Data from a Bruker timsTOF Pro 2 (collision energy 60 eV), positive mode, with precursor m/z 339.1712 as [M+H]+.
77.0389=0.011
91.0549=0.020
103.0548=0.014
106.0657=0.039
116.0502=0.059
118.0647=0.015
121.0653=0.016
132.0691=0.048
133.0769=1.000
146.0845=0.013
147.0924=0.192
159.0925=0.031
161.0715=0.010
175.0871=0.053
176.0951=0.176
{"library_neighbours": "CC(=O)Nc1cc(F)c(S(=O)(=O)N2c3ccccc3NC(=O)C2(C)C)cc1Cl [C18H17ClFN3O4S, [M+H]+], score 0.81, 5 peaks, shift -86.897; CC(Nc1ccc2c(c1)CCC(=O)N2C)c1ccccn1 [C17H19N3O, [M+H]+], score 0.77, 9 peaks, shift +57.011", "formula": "C20H22N2O3", "smiles": "COC(=O)C(Cc1ccccc1)Nc1ccc2c(c1)CCC(=O)N2C"}
